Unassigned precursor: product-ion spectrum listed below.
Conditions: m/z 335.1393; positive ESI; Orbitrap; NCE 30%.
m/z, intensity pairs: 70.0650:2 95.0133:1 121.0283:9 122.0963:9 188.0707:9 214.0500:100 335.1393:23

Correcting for [M+H]+, the parent compound comes out at 335.1393 - 1.0073 = 334.1320 Da.
Formula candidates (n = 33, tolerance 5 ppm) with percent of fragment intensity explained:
C12H20ClFN6O2 0.0 ppm, 93%
C11H20FN6O3P +0.5 ppm, 93%
C20H18N2O3 +0.8 ppm, 99%
C10H16F2N8O3 +2.0 ppm, 99%
C17H19FN2O4 -2.6 ppm, 99%
Tie-break: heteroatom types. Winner C20H18N2O3 (+0.8 ppm, RDBE 13); runner-up C10H16F2N8O3 needs more element kinds.
Assigned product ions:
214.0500 C12H8NO3+, loss of C8H11N
188.0707 C11H10NO2+, loss of C9H9NO
122.0963 C8H12N+, loss of C12H7NO3
Annotation: N(C(=O)c1ccco1)c1ccc(C(=O)Nc2cc(C)cc(C)c2)cc1, C20H18N2O3
